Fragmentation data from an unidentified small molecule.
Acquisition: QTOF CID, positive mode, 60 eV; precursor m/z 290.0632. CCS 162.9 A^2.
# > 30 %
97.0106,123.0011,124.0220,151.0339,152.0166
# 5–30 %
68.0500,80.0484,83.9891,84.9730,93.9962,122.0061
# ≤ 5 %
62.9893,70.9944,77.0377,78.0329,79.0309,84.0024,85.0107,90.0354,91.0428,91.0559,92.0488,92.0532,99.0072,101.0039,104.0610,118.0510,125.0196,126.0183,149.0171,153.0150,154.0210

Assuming [M+H]+, subtracting the adduct gives 290.0632 - 1.0073 = 289.0559 Da for the neutral.
There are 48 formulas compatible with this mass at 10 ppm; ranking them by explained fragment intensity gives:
C8H9F2N7OS +0.7 ppm, 100%
C10H15N3O3S2 +1.5 ppm, 100%
C9H10F2N5O2P +6.6 ppm, 100%
Rather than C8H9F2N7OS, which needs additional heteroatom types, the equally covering C10H15N3O3S2 is selected (+1.5 ppm, RDBE 5).
So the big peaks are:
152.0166 C7H6NOS+, loss of C3H10N2O2S
151.0339 C7H7N2S+, loss of C3H9NO3S
124.0220 C6H6NS+, loss of C4H10N2O3S
123.0011 C5H3N2S+, loss of C5H13NO3S
83.9891 C3H2NS+, loss of C7H14N2O3S
Bond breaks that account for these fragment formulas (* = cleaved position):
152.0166 *C(=O)c1csc(C2CC2)n1
124.0220 *c1csc(C2CC2)n1
83.9891 *c1csc(*)n1
Assigned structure C(CS(=O)(=O)NC)NC(=O)c1csc(C2CC2)n1; molecular formula C10H15N3O3S2.
